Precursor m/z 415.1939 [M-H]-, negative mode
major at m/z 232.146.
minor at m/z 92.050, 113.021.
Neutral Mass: 416.2024
Candidate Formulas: C22H26F2N4O2 (-2.9 ppm), C14H33FN6O3S2 (-6.7 ppm), C17H30Cl2N8 (+9.9 ppm); 118 CHNOPSFCl formulas within 10 ppm
Formula: C22H26F2N4O2
Smiles: C1CC(NC(=O)NC(C)c2ccc(F)c(F)c2)CCN1CC(=O)Nc1ccccc1
Instrument: Bruker timsTOF Pro 2
Collision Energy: 40 eV
Ccs: 194.4
